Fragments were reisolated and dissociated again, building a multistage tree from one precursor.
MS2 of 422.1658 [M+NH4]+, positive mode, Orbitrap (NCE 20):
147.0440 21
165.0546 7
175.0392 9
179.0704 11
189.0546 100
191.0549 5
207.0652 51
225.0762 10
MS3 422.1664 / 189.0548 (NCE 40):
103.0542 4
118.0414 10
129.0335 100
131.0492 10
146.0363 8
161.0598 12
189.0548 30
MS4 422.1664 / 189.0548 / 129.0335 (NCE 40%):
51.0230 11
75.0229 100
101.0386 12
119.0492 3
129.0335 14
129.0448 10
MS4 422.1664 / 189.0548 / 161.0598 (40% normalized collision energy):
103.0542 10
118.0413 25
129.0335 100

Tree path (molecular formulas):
C17H28NO11+, minus C6H19NO8 gives C11H9O3+, minus C2H4O2 gives C9H5O+
C17H28NO11+, minus C6H19NO8 gives C11H9O3+, minus CO gives C10H9O2+
Molecular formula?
C17H24O11
Molecule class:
Lipids and lipid-like molecules > Prenol lipids > Terpene glycosides
Record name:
Theviridoside
In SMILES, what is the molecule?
COC(=O)C1=COC(OC2OC(CO)C(O)C(O)C2O)C2C(CO)=CCC12O
